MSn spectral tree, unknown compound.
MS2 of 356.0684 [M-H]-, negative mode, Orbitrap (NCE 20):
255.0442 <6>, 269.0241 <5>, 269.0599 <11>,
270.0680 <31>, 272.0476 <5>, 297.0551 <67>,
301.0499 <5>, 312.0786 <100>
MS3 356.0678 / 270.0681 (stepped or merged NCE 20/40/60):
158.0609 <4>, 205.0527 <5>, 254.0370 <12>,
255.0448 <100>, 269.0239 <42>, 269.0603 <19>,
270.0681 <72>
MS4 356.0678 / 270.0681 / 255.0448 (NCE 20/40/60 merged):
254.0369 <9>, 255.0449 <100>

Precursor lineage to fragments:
C19H15ClNO4-, minus C3H2O3 gives C16H13ClNO-, minus CH3 gives C15H10ClNO-
{"formula": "C19H16ClNO4", "class": "Organoheterocyclic compounds > Indoles and derivatives > Benzoylindoles", "np_class": "Alkaloids / Tryptophan alkaloids", "smiles": "COc1ccc2c(c1)c(CC(=O)O)c(C)n2C(=O)c1ccc(Cl)cc1", "name": "indomethacin"}
